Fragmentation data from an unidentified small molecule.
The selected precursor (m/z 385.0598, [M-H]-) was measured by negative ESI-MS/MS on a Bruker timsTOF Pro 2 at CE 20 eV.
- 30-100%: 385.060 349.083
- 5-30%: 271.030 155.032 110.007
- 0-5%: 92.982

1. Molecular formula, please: C17H17ClF2N2O2S
2. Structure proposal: O=C(CN1CCOC(c2ccc(F)cc2F)C1)NCc1ccc(Cl)s1
